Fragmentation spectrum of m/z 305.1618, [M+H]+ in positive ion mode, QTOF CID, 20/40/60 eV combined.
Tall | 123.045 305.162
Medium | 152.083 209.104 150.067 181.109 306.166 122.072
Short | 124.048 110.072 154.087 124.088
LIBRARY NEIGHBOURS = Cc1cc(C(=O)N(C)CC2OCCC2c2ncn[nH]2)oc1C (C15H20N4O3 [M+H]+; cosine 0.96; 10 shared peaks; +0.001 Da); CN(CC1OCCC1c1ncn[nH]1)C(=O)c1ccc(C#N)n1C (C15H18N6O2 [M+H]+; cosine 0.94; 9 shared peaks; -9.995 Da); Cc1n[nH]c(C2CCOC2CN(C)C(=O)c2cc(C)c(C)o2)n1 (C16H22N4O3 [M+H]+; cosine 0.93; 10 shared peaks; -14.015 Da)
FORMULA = C15H20N4O3
FRAGMENTS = 209.104 C9H13N4O2+, 181.109 C8H13N4O+, 154.087 C8H12NO2+, 152.083 C7H10N3O+, 150.067 C7H8N3O+, 123.045 C7H7O2+, 122.072 C6H8N3+, 110.072 C5H8N3+
GROUPS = amide, furan
SMILES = Cc1cc(C)c(C(=O)N(C)CC2OCCC2c2ncn[nH]2)o1
